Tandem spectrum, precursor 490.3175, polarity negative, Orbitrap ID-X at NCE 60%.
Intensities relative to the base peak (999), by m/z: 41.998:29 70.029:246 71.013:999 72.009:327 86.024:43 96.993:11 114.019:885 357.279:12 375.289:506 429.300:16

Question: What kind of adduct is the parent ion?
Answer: [M-H]-
Question: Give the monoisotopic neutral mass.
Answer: 491.3247
Question: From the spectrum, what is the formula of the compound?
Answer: C28H45NO6
Question: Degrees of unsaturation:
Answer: 7
Question: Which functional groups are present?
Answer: carboxylic acid; ester; primary amine; steroid-type tetracycle
Question: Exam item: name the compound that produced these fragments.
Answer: alpha-2,3-sialyltransferase-IN-1
Question: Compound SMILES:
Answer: CC(CCC(=O)O)C1CCC2C3CCC4CC(OC(=O)C(N)CC(=O)O)CCC4(C)C3CCC12C
